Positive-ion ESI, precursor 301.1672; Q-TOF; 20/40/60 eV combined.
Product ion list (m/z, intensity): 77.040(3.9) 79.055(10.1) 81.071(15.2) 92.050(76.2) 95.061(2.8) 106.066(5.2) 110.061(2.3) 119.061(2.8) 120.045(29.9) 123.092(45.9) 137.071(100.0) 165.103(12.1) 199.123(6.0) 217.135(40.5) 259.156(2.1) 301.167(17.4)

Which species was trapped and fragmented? [M+H]+. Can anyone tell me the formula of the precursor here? C16H21N4O2+. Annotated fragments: 217.135 C13H17N2O+, 137.071 C7H9N2O+, 123.092 C7H11N2+, 120.045 C7H6NO+, 92.050 C6H6N+. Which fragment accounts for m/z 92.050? C6H6N+. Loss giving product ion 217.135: C3H4N2O. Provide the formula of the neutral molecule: C16H20N4O2. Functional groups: amide, pyridine. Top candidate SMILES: Cc1cccc(C(=O)NC2(c3noc(C)n3)CCCCC2)n1.
